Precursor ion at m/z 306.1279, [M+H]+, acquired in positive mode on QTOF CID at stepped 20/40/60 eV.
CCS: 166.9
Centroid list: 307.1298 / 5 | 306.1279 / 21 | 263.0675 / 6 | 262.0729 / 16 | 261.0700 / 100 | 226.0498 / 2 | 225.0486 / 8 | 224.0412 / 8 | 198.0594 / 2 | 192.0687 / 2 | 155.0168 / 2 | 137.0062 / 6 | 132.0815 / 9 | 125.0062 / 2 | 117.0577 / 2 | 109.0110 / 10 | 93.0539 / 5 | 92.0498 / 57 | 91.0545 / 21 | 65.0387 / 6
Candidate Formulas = C12H20FN3O3S (-1.0 ppm), C15H19N3O2S (+2.7 ppm), C12H18ClF2N5 (-4.1 ppm); 40 CHNOPSFCl formulas within 10 ppm
Formula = C15H19N3O2S
Diagnostic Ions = 91.0545 = benzyl/tropylium
Groups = secondary amine, sulfonamide, benzene ring, pyridine
Smiles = CN(C)S(=O)(=O)c1ccccc1CNCc1ccccn1
